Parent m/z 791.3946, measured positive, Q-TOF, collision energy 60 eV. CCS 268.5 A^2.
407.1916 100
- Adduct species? [2M+Na]+
- Neutral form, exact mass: 384.2025
- Predicted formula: C20H27F3N2O2
- Any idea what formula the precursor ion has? C40H54F6N4NaO4+
